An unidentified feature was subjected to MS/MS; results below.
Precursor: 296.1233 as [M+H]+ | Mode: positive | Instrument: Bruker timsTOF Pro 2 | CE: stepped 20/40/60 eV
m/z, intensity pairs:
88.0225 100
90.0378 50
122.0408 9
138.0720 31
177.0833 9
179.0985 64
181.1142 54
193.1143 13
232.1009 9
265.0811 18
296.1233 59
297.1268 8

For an [M+H]+ ion, the uncharged species has mass 296.1233 - 1.0073 = 295.1160 Da.
The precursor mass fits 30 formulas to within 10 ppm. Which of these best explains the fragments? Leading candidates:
C14H18FN3OS +1.9 ppm, 98%
C7H15F2N9S +7.1 ppm, 98%
C9H21N5O2S2 +8.0 ppm, 98%
No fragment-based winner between C14H18FN3OS and C7H15F2N9S; C14H18FN3OS is assigned (+1.9 ppm, RDBE 7).
Can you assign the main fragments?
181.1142 C10H14FN2+, loss of C4H5NOS
179.0985 C10H12FN2+, loss of C4H7NOS
138.0720 C8H9FN+, loss of C6H10N2OS
90.0378 C3H8NS+, loss of C11H11FN2O
88.0225 C3H6NS+, loss of C11H13FN2O
Structural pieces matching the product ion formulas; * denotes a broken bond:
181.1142 *N1CCN(c2ccccc2F)CC1
179.0985 *N1CCN(c2ccccc2F)CC1
90.0378 *C1CSCN1
88.0225 *C1CSCN1
It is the C14H18FN3OS compound drawn as Fc1ccccc1N1CCN(C(=O)C2CSCN2)CC1.
